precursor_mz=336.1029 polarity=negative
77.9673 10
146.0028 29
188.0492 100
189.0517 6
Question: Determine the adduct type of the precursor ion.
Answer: [M-H]-
Question: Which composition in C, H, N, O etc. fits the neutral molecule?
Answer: C15H19N3O4S
Question: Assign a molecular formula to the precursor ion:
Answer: C15H18N3O4S-
Question: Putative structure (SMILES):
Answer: CC(C)n1cnc(S(=O)(=O)NCc2ccc(CC(=O)O)cc2)c1
Question: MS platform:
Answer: Bruker timsTOF Pro 2
Question: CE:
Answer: 20/40/60 eV combined
Question: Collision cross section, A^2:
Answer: 170.4
